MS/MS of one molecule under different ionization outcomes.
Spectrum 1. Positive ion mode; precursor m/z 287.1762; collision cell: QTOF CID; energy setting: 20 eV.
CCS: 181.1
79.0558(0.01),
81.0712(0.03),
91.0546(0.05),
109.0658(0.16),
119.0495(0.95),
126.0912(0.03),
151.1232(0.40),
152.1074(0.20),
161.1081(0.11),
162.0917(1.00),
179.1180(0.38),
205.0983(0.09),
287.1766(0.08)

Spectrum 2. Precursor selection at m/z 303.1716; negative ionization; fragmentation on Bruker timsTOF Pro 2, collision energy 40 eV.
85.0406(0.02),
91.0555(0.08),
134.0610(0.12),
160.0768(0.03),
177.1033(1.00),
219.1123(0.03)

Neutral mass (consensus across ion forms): 304.1795 from 287.1762 as [M+H-H2O]+; 304.1789 from 303.1716 as [M-H]-
{"formula": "C17H24N2O3", "fragments": "from the [M+H-H2O]+ precursor, 179.1180 C10H15N2O+; 162.0917 C10H12NO+; 152.1074 C9H14NO+; 151.1232 C9H15N2+; 119.0495 C8H7O+", "smiles": "O=C(NCCNC(=O)CC1(O)CCCC1)c1cccc(C)c1"}
